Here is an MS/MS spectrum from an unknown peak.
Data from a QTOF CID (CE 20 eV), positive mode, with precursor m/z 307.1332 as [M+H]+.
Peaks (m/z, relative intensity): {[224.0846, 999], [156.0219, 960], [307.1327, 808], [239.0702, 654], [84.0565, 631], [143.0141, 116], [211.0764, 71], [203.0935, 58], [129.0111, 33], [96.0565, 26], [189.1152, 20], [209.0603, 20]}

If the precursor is [M+H]+, then M = 307.1332 - 1.0073 = 306.1259 Da.
Formula: C15H19ClN4O, +3.9 ppm, RDBE 8 (one of 42 candidates at 10 ppm).
With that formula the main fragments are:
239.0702 C10H12ClN4O+, loss of C5H8
224.0846 C12H15ClNO+, loss of C3H5N3
211.0764 C9H12ClN4+, loss of C6H8O
203.0935 C10H11N4O+, loss of C5H9Cl
156.0219 C7H7ClNO+, loss of C8H13N3
129.0111 C6H6ClO+, loss of C9H14N4
84.0565 C3H6N3+, loss of C12H14ClNO
Fragments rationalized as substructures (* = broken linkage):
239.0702 *Oc1ccc(Cl)cc1NCc1ncnn1C
224.0846 *CNc1cc(Cl)ccc1OCC1CCC1
203.0935 *Oc1ccc(*)cc1NCc1ncnn1C
129.0111 *Oc1ccc(Cl)cc1*
Our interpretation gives 5-chloro-2-(cyclobutylmethoxy)-N-[(1-methyl-1H-1,2,4-triazol-5-yl)methyl]aniline (C15H19ClN4O): c1c(Cl)ccc(OCC2CCC2)c1NCc1ncnn1C
